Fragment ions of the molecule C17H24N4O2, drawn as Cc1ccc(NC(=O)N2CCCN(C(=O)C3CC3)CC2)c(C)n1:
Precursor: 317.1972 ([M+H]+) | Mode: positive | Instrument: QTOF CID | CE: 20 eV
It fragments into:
127.088	45	C6H11N2O+
149.072	878	C8H9N2O+
169.134	212	C9H17N2O+
195.113	30	C10H15N2O2+
317.198	999	C17H25N4O2+
